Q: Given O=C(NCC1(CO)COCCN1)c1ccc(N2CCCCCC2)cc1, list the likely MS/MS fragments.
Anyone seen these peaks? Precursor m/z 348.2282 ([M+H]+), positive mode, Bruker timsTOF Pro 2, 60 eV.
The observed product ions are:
91.055[0.05] / 118.065[0.10] C8H8N+ / 120.081[0.05] C8H10N+ / 132.081[0.07] C9H10N+ / 146.097[0.05] C10H12N+ / 159.104[0.05] C11H13N+ / 174.128[0.18] C12H16N+ / 202.123[1.00] C13H16NO+
